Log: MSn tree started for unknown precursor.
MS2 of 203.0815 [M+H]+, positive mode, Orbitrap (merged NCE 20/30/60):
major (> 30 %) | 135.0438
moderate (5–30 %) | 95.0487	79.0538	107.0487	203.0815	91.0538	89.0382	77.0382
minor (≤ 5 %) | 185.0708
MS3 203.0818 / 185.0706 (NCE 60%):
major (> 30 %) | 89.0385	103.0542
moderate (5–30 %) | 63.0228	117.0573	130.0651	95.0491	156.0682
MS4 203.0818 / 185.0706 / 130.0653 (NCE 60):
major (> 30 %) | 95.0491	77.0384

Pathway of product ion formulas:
C11H11N2O2+, minus H2O gives C11H9N2O+, minus C2HNO gives C9H8N+
Formula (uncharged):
C11H10N2O2
What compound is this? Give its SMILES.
O=C(O)c1cccc(Cn2cccn2)c1
